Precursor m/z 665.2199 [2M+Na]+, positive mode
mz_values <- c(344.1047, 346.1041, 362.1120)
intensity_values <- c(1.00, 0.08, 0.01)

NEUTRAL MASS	321.1147
FORMULA	C15H19N3O3S
INSTRUMENT	Bruker timsTOF Pro 2
COLLISION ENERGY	20 eV
CCS	260.8
